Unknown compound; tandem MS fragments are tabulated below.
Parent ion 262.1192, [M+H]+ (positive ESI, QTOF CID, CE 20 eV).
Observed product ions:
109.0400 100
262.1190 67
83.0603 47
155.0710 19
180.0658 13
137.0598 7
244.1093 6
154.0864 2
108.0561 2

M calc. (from [M+H]+): 262.1192 - 1.0073 = 261.1119 Da
Note: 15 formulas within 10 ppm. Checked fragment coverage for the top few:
C10H16FN3O4 -2.1 ppm, 94%
C13H15N3O3 +2.2 ppm, 100%
C8H16ClN7O +5.5 ppm, 100%
C7H16N7O2P +6.2 ppm, 100%
Tie-break: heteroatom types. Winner C13H15N3O3 (+2.2 ppm, RDBE 8); runner-up C8H16ClN7O needs more element kinds.
Fragment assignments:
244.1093 C13H14N3O2+, loss of water (H2O)
180.0658 C9H10NO3+, loss of C4H6N2
137.0598 C8H9O2+, loss of C5H7N3O
109.0400 C5H5N2O+, loss of C8H11NO2
83.0603 C4H7N2+, loss of C9H9NO3
Verdict: COc1cc(NC(=O)c2cnn(C)c2)cc(OC)c1 (formula C13H15N3O3).
